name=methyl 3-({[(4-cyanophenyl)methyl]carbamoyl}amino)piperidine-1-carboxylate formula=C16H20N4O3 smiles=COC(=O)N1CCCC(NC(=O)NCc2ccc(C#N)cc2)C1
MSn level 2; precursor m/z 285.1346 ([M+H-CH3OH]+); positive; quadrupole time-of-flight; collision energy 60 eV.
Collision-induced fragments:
[67.040,3]; [67.055,4]; [84.079,2]; [89.039,72]; [90.035,4]; [116.050,100]; [118.058,2]
CCS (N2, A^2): 168.3
